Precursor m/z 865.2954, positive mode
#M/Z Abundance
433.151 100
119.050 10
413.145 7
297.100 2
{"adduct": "[2M+H]+", "formula": "C21H22F2N4O2S", "precursor_ion": "C42H45F4N8O4S2+", "smiles": "Cc1ccc(C(=O)N2CCC(NC(=O)c3cc4c(C(F)F)nn(C)c4s3)CC2)cc1", "instrument": "Bruker timsTOF Pro 2", "collision_energy": "40 eV", "ccs": "283.1"}
